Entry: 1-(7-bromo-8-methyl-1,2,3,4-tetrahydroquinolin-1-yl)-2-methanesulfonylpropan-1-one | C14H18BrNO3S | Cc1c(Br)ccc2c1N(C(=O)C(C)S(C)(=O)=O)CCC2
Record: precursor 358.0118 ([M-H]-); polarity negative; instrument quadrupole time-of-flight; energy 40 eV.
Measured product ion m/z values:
MZ	INTENSITY
78.9186	100.0
132.9971	8.1
133.0007	3.5
206.0074	3.4
224.0091	14.0
